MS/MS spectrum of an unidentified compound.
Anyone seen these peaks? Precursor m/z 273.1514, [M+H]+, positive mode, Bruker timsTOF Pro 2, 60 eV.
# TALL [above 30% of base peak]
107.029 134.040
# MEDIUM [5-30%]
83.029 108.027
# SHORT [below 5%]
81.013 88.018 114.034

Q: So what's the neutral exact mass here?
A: 272.1437
Q: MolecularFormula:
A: C15H17FN4
Q: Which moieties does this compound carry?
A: secondary amine, nitrile, benzene ring, pyrazole, aryl fluoride
Q: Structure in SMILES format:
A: Cc1cnn(CC(C)NCc2cc(C#N)ccc2F)c1
Q: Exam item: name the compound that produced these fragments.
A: 4-fluoro-3-({[1-(4-methyl-1H-pyrazol-1-yl)propan-2-yl]amino}methyl)benzonitrile
